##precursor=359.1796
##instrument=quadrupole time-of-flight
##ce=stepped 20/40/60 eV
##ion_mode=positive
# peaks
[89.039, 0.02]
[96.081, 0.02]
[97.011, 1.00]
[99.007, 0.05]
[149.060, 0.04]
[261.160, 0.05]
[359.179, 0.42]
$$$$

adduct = [M+H]+
formula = C20H26N2O2S
smiles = COCc1ccc(C(=O)NCC2CCN(Cc3cccs3)CC2)cc1
